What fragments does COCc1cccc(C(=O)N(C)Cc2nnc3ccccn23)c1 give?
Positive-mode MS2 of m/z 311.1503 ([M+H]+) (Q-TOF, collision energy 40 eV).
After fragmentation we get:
large (>30%): 132.056 [C7H6N3+]; 149.060 [C9H9O2+] | medium (5-30%): 78.034; 89.039 [C7H5+]; 91.055 [C7H7+]; 119.050 [C8H7O+]; 121.065 [C8H9O+]; 180.081; 208.087; 236.083 [C14H10N3O+] | small (<5%): 77.039 [C6H5+]; 144.045 [C9H6NO+]; 181.079
